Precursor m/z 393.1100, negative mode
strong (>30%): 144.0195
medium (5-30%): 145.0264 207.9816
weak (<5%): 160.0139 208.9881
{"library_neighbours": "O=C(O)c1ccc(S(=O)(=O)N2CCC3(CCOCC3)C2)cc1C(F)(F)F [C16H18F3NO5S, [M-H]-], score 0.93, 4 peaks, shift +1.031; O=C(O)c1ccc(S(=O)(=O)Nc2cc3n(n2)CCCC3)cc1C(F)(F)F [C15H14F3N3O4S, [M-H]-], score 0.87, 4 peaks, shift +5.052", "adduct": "[M-H]-", "formula": "C16H21F3N2O4S", "fragments": "207.9816 C7H3F3O2S-, 144.0195 C7H3F3-", "smiles": "CCN(C)CC1CCN(S(=O)(=O)c2ccc(C(=O)O)c(C(F)(F)F)c2)C1", "instrument": "Bruker timsTOF Pro 2", "collision_energy": "60 eV", "ccs": "181.4"}
